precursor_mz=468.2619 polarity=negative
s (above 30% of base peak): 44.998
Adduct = [M+HCOO]-
Candidate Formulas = C15H35FN9O2P (+0.4 ppm), C24H33N5O2 (+0.6 ppm), C19H34ClN9 (+2.7 ppm), C18H35F2N5O4 (-4.8 ppm); 20 CHNOPSFCl formulas within 5 ppm
Formula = C24H33N5O2
Smiles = c1cc(-c2ccc(C)cc2)nnc1N1CCCC(C(=O)NCCCN2CCOCC2)C1
Name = 1-[6-(4-METHYLPHENYL)PYRIDAZIN-3-YL]-N-[3-(MORPHOLIN-4-YL)PROPYL]PIPERIDINE-3-CARBOXAMIDE
Instrument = Orbitrap ID-X
Collision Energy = NCE 20
